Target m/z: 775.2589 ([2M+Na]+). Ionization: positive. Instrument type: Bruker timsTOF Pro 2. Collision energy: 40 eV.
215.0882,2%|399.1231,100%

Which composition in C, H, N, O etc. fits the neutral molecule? C21H17FN4O2
Degrees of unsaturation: 15
